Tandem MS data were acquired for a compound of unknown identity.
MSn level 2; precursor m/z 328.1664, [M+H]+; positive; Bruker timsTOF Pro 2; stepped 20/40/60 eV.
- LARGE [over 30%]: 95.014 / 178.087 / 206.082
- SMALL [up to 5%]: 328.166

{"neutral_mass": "327.1583", "fragments": "206.082 C11H12NO3+; 178.087 C10H12NO2+; 95.014 C5H3O2+", "formula": "C18H21N3O3", "smiles": "O=C(NCCc1cccnc1)C1CCCCN1C(=O)c1ccco1"}
